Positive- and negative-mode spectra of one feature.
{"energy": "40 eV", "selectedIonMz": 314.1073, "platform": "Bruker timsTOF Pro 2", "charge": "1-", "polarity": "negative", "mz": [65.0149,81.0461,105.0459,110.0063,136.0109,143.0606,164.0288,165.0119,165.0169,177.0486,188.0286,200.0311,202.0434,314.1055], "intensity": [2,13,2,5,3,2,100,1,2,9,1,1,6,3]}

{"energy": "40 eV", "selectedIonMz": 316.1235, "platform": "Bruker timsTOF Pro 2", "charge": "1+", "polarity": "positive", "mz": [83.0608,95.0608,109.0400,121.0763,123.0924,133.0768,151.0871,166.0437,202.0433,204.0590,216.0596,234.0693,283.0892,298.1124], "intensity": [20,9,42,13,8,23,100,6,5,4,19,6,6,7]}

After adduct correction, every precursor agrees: 315.1146 from 314.1073 as [M-H]-; 315.1162 from 316.1235 as [M+H]+.
What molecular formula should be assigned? C15H17N5OS. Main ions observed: from the [M-H]- precursor, 202.0434 C10H8N3S-, 177.0486 C9H9N2S-, 164.0288 C7H6N3S-, 81.0461 C4H5N2-. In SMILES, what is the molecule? Cc1cc2c(NC3CCOC3c3nccn3C)ncnc2s1.
